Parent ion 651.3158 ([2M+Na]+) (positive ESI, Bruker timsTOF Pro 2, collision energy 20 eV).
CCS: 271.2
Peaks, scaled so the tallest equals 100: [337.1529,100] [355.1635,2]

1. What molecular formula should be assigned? C18H22N2O3
